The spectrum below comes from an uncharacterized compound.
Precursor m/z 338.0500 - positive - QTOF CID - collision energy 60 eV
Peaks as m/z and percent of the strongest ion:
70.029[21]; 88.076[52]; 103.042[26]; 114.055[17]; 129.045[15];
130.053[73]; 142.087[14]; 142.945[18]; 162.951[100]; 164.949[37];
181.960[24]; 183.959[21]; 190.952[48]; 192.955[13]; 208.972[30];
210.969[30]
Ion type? [M+H]+. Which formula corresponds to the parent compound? C14H16BrN3O2. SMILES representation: N#Cc1cc(Br)ccc1NCCC(=O)N1CCOCC1.
